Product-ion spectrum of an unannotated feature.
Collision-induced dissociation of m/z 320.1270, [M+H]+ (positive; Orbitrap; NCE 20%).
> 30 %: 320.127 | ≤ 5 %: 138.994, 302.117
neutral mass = 319.1200
precursor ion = C15H19ClN5O+
fragments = 138.994 C7H4ClO+
formula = C15H18ClN5O
rdbe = 9
groups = amide, benzene ring, pyrimidine, aryl chloride
smiles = CN(C)c1ncc(NC(=O)c2ccccc2Cl)c(N(C)C)n1
